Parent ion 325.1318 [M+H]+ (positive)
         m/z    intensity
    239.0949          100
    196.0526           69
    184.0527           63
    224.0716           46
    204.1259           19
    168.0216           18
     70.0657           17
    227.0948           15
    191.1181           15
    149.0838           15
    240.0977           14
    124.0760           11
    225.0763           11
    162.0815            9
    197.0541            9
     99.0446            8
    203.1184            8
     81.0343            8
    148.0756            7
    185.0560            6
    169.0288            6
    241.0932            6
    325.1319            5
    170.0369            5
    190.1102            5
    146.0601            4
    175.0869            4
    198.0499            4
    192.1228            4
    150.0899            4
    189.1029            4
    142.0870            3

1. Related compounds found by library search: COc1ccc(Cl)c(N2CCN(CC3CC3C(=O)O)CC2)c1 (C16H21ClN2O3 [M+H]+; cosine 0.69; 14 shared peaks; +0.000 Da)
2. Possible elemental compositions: C16H21ClN2O3 (+1.4 ppm), C12H22FN2O5P (-1.6 ppm), C11H22Cl2N6O (+4.0 ppm), C22H16N2O (-5.4 ppm), C19H17FN2O2 (-8.9 ppm); 49 CHNOPSFCl formulas within 10 ppm
3. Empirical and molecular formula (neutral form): C16H21ClN2O3
4. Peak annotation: 239.0949 C12H16ClN2O+, 204.1259 C12H16N2O+, 196.0526 C10H11ClNO+, 184.0527 C9H11ClNO+, 168.0216 C8H7ClNO+
5. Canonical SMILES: COc1ccc(Cl)c(N2CCN(CC3(C(=O)O)CC3)CC2)c1
6. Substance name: 1-{[4-(2-chloro-5-methoxyphenyl)piperazin-1-yl]methyl}cyclopropane-1-carboxylic acid
7. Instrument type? Bruker timsTOF Pro 2
8. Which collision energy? 40 eV
9. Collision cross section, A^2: 177.9
